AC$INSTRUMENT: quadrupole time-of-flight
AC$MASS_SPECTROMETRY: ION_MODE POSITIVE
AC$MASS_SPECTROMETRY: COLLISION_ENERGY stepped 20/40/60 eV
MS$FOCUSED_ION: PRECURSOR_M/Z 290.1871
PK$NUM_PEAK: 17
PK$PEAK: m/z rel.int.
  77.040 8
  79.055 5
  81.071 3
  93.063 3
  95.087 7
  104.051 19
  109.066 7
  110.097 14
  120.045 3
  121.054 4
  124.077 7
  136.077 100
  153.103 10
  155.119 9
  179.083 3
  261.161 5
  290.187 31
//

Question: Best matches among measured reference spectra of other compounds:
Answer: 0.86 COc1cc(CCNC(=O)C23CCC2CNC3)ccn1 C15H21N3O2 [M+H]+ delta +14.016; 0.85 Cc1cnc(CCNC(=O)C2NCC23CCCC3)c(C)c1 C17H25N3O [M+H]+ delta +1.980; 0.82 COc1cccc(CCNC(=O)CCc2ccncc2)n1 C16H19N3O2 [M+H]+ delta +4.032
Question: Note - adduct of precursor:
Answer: [M+H]+
Question: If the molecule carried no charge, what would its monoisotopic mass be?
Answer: 289.1790
Question: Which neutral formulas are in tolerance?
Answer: C13H24FN3O3 (-1.2 ppm), C16H23N3O2 (+2.8 ppm), C14H28NO3P (-3.0 ppm), C15H28ClNO2 (-3.6 ppm), C11H21F2N7 (-9.8 ppm); 10 CHNOPSFCl formulas within 10 ppm
Question: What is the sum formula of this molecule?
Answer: C16H23N3O2
Question: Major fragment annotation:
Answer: 155.119 C8H15N2O+; 153.103 C8H13N2O+; 136.077 C8H10NO+; 124.077 C7H10NO+; 110.097 C7H12N+; 104.051 C7H6N+; 95.087 C7H11+; 77.040 C6H5+
Question: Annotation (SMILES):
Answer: n1ccc(CCNC(=O)C2NCC23CCCC3)cc1OC
